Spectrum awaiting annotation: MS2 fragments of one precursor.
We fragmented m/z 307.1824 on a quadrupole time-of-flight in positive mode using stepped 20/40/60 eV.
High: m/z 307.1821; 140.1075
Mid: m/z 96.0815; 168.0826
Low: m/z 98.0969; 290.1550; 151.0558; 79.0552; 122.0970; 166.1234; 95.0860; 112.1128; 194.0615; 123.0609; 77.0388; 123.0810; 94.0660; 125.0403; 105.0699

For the [M+H]+ case the neutral comes to 307.1824 - 1.0073 = 306.1751 Da.
Got 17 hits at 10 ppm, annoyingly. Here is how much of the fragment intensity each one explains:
C10H23FN8S +0.3 ppm, 96%
C17H23FN2O2 +2.5 ppm, 100%
C9H22N8O4 -4.2 ppm, 97%
C20H22N2O +6.2 ppm, 98%
C10H20F2N8O +7.5 ppm, 97%
Fragment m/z 123.0609 (C8H8F+) is derivable from C17H23FN2O2 only; C20H22N2O lacks the atoms for it.
Taking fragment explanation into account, C17H23FN2O2 ranks highest (+2.5 ppm; RDBE 7).
Consistent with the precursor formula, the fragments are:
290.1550 C17H21FNO2+, loss of ammonia (H3N)
168.0826 C9H11FNO+, loss of C8H13NO
140.1075 C8H14NO+, loss of C9H10FNO
98.0969 C6H12N+, loss of C11H12FNO2
96.0815 C6H10N+, loss of C11H14FNO2
These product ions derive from c1cc(F)cc2c1CN(C(=O)CC1CCCNCC1)CCO2, molecular formula C17H23FN2O2.
